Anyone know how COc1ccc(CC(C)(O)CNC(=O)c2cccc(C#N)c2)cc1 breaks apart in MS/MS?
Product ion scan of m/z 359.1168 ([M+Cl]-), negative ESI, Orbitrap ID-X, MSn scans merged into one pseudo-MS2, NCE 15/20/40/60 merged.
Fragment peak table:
70.030	379	C3H4NO-
98.025	999	C4H4NO2-
102.035	698	C7H4N-
106.042	375
107.050	430	C7H7O-
201.067	690	C11H9N2O2-
323.139	891	C19H19N2O3-
359.115	463
